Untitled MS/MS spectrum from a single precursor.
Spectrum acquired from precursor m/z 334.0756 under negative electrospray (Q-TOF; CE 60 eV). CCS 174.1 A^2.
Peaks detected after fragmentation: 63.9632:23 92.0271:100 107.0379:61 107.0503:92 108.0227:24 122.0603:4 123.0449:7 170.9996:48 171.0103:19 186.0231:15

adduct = [M-H]-
neutral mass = 335.0827
precursor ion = C16H16NO5S-
fragments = 186.0231 C7H8NO3S-; 170.9996 C6H5NO3S-; 107.0503 C7H7O-; 92.0271 C6H4O-; 63.9632 O2S-
formula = C16H17NO5S
rdbe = 9
groups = carboxylic acid, methoxy, sulfonamide, benzene ring
name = 2-(3-methoxybenzenesulfonamido)-3-phenylpropanoic acid
smiles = COc1cccc(S(=O)(=O)NC(Cc2ccccc2)C(=O)O)c1
